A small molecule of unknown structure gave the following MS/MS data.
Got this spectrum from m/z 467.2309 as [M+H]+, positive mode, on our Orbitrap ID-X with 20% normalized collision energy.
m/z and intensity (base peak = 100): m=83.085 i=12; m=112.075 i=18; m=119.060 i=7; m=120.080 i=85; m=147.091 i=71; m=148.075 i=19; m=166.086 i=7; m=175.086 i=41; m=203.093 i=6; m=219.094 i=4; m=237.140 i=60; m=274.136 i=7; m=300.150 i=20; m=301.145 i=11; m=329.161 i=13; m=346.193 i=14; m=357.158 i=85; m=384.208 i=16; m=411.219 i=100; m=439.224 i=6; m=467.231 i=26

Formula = C23H27FN8O2
Groups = amide, aniline nitrogen, benzene ring, piperidine, aryl fluoride
Smiles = O=C(Nc1ccc(F)c(NC(=O)C2CCCCC2)c1)C1CCN(c2ccc3nnnn3n2)CC1
